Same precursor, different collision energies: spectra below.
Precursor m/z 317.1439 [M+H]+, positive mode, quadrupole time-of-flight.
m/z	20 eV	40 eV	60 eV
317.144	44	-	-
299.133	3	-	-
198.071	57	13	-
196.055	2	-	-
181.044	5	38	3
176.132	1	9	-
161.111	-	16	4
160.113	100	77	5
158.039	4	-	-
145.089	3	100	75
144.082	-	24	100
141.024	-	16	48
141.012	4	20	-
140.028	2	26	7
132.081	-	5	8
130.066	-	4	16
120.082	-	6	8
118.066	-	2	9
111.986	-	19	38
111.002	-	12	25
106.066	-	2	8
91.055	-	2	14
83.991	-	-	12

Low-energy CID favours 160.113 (C11H14N+), whereas high-energy CID favours 144.082 (C10H10N+).
Proposed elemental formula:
C16H20N4OS
SMILES:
CC1CN(C)c2ccccc2CN1C(=O)c1csc(CN)n1
